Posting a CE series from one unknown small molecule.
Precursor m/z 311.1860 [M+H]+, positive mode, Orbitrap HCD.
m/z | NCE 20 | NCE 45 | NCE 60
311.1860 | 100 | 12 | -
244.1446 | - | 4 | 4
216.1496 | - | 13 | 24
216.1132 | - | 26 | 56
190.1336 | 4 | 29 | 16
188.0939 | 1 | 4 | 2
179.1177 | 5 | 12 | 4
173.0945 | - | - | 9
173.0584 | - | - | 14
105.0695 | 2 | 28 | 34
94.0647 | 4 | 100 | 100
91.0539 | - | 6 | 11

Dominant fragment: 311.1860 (C18H23N4O+) at low energy, 94.0647 (C6H8N+) at high energy.
{"formula": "C18H22N4O", "smiles": "CC(C)Cc1nc2ccc(NC(=O)C(C)n3cccc3)cc2[nH]1"}
